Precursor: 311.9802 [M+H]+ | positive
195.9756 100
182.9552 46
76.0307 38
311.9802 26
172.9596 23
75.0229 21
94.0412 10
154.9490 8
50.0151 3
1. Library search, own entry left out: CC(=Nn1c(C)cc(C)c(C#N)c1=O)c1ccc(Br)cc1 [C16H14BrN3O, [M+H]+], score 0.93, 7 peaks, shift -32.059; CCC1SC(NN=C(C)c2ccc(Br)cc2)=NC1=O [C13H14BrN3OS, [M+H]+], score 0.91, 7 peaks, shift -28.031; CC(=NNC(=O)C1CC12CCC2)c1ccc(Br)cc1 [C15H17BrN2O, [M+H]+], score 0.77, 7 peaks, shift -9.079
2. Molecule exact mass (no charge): 310.9728
3. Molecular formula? C11H10BrN3OS
4. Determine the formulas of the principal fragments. 195.9756 C8H7BrN+; 154.9490 C6H4Br+; 76.0307 C6H4+; 75.0229 C6H3+
5. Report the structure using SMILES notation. CC(=NNC1=NC(=O)CS1)c1ccc(Br)cc1
6. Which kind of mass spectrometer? Orbitrap ID-X, MSn scans merged into one pseudo-MS2
7. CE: NCE 20/30/40/60 merged
